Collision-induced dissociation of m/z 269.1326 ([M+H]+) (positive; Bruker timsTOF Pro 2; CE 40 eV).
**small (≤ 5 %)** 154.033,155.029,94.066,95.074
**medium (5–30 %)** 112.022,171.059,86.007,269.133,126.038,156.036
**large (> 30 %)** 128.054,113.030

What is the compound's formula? C13H20N2O2S
Annotation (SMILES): CC(C)c1ncc(C(=O)NC2CCCOCC2)s1
